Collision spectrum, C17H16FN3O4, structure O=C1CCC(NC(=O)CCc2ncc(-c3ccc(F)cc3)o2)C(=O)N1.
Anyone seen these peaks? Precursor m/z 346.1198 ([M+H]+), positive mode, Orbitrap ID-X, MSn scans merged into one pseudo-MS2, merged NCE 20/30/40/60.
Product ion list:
[75.0229,39] C6H3+
[91.0542,7]
[113.0397,9]
[119.0491,14]
[121.0447,100]
[123.0241,18]
[123.0352,8]
[129.0447,13]
[135.0604,7]
[176.0508,54] C10H7FNO+
[218.0614,86] C12H9FNO2+
[346.1197,10] C17H17FN3O4+
